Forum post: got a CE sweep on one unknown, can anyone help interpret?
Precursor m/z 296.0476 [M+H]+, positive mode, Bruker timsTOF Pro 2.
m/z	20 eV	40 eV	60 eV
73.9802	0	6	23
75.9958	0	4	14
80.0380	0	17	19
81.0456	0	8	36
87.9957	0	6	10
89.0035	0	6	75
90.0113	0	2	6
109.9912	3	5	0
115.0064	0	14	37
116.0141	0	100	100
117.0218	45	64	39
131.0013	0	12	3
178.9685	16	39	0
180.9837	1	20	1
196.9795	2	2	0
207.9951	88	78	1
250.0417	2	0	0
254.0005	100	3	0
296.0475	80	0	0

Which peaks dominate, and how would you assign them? 254.0005 C6H9ClN3O4S+, 207.9951 C5H7ClN3O2S+, 180.9837 C4H6ClN2O2S+, 178.9685 C4H4ClN2O2S+, 117.0218 C4H6ClN2+, 81.0456 C4H5N2+, 80.0380 C4H4N2+
Top-ranked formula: C9H14ClN3O4S
Which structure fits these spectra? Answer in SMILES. CC(C)N(CC(=O)O)S(=O)(=O)c1c(Cl)cnn1C
